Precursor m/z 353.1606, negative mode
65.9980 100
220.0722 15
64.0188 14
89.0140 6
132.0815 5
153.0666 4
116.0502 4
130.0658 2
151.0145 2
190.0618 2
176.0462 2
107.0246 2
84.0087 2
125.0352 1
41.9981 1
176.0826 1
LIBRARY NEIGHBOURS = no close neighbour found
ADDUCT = [M-H]-
FORMULA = C19H22N4O3
FRAGMENTS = 220.0722 C10H10N3O3-, 89.0140 C5HN2-, 64.0188 C4H2N-
SMILES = CC1Cc2ccccc2N1C(=O)Cc1nc(=O)cc(N2CCOCC2)[nH]1
INSTRUMENT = Orbitrap ID-X
COLLISION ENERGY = NCE 60%
